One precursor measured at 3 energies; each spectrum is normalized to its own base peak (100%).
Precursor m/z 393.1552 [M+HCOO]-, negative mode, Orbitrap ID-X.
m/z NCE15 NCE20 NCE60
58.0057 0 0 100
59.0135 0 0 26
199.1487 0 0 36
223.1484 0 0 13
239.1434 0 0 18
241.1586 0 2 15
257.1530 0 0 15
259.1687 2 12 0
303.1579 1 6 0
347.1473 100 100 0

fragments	259.1687 C17H23O2-; 257.1530 C17H21O2-; 241.1586 C17H21O-; 239.1434 C17H19O-; 223.1484 C17H19-; 199.1487 C15H19-; 59.0135 C2H3O2-; 58.0057 C2H2O2-
formula	C19H24O6
np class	Terpenoids; Diterpenoids
name	Gibberellin A54
smiles	C=C1CC23CC1CCC2C12OC(=O)C(C)(C(O)CC1O)C2C3C(=O)O
